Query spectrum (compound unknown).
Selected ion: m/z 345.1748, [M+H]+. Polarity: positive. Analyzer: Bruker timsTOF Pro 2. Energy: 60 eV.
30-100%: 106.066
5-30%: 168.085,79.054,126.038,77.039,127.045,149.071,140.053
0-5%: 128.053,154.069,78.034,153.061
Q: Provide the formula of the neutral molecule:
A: C18H24N4OS
Q: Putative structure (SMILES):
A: CCc1csc(C2CCCN(C(=O)NCc3ncccc3C)C2)n1
